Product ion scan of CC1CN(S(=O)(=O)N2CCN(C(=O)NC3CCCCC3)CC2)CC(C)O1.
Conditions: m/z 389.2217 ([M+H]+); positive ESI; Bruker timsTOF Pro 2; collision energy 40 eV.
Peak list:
intense (>30%): m/z 116.107; 149.038
moderate (5-30%): m/z 83.060; 85.076; 98.097; 151.035; 264.139
faint (<5%): m/z 83.086
CCS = 195.8
